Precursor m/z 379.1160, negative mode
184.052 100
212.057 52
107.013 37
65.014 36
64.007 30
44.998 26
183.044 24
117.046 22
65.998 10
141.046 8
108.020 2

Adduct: [M+HCOO]-
Formula: C17H14N6O2
Smiles: O=c1c2nnn(-c3ccccc3)c2ncn1Cc1cnoc1C1CC1
Instrument: Orbitrap ID-X, MSn scans merged into one pseudo-MS2
Collision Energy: merged NCE 15/20/40/60
